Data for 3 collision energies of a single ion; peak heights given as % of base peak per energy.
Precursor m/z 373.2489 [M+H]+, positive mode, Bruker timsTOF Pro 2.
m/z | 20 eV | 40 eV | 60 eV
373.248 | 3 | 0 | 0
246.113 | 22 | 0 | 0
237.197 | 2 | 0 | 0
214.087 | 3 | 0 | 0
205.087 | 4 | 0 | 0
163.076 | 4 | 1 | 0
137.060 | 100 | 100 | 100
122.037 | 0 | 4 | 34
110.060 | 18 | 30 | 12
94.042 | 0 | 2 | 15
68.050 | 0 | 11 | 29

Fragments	246.113 C14H16NO3+; 137.060 C8H9O2+; 122.037 C7H6O2+; 110.060 C6H8NO+; 94.042 C6H6O+; 68.050 C4H6N+
Formula	C22H32N2O3
Smiles	COc1cc(CNC2CCCC(C)C2C)ccc1OCc1c(C)noc1C
